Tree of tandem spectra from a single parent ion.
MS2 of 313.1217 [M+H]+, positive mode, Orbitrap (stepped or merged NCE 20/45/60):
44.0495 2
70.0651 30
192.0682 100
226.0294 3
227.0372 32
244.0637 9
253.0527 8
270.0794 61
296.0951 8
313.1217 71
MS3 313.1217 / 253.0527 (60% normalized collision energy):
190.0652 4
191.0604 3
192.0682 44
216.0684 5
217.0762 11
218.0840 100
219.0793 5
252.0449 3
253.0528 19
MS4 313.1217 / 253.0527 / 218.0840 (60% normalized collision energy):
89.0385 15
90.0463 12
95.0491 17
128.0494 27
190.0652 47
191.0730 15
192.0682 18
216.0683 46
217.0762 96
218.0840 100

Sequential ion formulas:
C17H18ClN4+, minus C2H8N2 gives C15H10ClN2+, minus Cl gives C15H10N2+
- State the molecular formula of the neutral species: C17H17ClN4
- Compound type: Dibenzodiazepines
- SMILES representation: Clc1ccc2c(c1)N=C(N1CCNCC1)c1ccccc1N2
- Best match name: N-Desmethylclozapine
